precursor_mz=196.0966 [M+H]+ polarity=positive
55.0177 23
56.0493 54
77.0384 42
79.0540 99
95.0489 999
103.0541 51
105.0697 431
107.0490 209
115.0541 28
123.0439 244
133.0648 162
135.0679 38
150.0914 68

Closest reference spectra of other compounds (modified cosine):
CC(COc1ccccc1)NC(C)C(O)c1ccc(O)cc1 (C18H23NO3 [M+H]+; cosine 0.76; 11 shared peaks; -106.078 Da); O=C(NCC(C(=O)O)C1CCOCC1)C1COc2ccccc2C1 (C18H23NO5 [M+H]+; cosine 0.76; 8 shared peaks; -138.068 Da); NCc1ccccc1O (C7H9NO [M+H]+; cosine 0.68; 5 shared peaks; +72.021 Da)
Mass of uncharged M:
195.0895
Possible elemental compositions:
C8H15F2NS (0.0 ppm), C10H13NO3 (-1.1 ppm), C5H14ClN5O (+3.3 ppm)
Molecular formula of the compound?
C10H13NO3
Class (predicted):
Phenylpropanoic acids
Q: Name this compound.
Metyrosine
SMILES:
CC(N)(Cc1ccc(O)cc1)C(=O)O
Which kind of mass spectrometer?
Orbitrap ID-X
Which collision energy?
NCE 60
